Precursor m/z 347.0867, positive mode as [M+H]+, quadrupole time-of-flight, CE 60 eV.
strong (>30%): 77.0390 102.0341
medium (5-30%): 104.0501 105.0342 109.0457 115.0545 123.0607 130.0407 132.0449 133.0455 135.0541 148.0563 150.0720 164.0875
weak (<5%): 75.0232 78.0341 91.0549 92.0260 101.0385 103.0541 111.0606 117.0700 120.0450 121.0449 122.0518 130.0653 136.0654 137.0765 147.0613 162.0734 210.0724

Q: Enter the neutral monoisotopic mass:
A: 346.0787
Q: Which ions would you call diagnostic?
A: 109.0457 = fluorobenzyl, 77.0390 = phenyl
Q: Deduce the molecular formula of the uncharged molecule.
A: C17H15FN2O3S
Q: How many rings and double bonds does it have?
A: 11
Q: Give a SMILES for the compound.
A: O=S(=O)(Cc1noc2ccccc12)N1CCc2cc(F)ccc2C1
